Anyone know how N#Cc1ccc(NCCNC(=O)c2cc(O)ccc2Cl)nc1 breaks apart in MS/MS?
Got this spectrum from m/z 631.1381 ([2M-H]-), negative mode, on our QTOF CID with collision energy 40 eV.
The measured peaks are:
{118.0395, 3} C6H4N3-
{187.0628, 11} C9H7N4O-
{315.0654, 100} C15H12ClN4O2-
Collision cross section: 240.4
